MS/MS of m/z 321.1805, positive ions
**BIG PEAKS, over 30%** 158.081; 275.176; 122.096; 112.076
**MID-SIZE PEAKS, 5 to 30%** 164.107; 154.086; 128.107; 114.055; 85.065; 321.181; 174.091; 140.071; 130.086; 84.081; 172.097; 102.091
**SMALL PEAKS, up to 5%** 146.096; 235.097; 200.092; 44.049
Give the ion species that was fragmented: [M+H]+. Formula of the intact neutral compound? C17H24N2O4. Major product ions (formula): 275.176 C16H23N2O2+, 164.107 C10H14NO+, 158.081 C7H12NO3+, 154.086 C8H12NO2+, 128.107 C7H14NO+, 122.096 C8H12N+, 114.055 C5H8NO2+, 112.076 C6H10NO+. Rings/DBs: 7. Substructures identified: carboxylic acid; amide; secondary amine; benzene ring. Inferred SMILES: CCc1ccccc1NC(=O)CC(NCC1CCCO1)C(=O)O. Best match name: 4-(2-ethylanilino)-4-oxo-2-(oxolan-2-ylmethylamino)butanoic acid. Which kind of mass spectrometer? Orbitrap ID-X. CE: 30% (normalized).
